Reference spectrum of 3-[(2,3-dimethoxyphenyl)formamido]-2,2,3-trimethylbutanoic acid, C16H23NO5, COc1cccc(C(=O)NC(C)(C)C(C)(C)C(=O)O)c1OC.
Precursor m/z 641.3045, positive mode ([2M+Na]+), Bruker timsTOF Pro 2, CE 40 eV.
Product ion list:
#  M/Z  norm. int.  Ion
1  204.064  236  C9H11NNaO3+
2  205.053  65
3  332.148  1000  C16H23NNaO5+
CCS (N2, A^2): 244.2
